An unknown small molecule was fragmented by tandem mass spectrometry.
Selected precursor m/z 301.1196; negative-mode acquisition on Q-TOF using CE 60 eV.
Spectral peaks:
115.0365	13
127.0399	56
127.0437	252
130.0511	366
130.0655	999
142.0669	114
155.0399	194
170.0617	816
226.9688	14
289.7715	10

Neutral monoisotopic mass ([M-H]-): 301.1196 + 1.0073 = 302.1269 Da
Formula: C16H18N2O4, +0.7 ppm, RDBE 9 (one of 41 candidates at 10 ppm).
Major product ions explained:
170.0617 C11H8NO-, loss of C5H9NO3
155.0399 C10H5NO-, loss of C6H12NO3
130.0655 C9H8N-, loss of C7H9NO4
130.0511 C5H8NO3-, loss of C11H9NO
127.0437 C9H5N-, loss of C7H12NO4
For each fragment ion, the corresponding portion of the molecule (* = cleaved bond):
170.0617 *C(=O)Cn1cc(C)c2ccccc21
155.0399 *C(=O)Cn1cc(*)c2ccccc21
130.0655 *n1cc(C)c2ccccc21
130.0511 *N1CCOCC1C(=O)O
The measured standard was 4-[2-(3-methyl-1H-indol-1-yl)acetyl]morpholine-3-carboxylic acid (C16H18N2O4), SMILES Cc1cn(CC(=O)N2CCOCC2C(=O)O)c2ccccc12.
